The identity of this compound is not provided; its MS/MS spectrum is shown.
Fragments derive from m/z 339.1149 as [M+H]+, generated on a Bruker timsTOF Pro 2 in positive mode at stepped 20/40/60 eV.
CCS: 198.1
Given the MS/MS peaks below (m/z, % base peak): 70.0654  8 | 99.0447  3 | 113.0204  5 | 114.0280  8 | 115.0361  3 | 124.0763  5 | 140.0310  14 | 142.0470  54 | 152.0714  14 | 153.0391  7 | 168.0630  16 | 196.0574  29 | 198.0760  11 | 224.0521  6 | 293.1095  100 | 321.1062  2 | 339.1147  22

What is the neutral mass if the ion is [M+H]+? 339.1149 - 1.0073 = 338.1076 Da.
Accurate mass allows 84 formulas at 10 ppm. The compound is C16H16F2N2O4 (-0.6 ppm, 9 rings plus double bonds).
With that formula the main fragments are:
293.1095 C15H15F2N2O2+, loss of formic acid (or H2O + CO) (CH2O2)
198.0760 C9H12NO4+, loss of C7H5F2N
196.0574 C10H8F2NO+, loss of C6H9NO3
168.0630 C9H8F2N+, loss of C7H9NO4
153.0391 C8H5F2N+, loss of C8H12NO4
142.0470 C7H6F2N+, loss of C9H11NO4
140.0310 C7H4F2N+, loss of C9H13NO4
114.0280 C6H4F2+, loss of C10H13N2O4
70.0654 C4H8N+, loss of C12H9F2NO4; pyrrolinium (proline/pyrrolidine immonium)
Final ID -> O=C(NC1(C(=O)O)CCC1)C1CC(=O)N(c2cc(F)cc(F)c2)C1 | C16H16F2N2O4
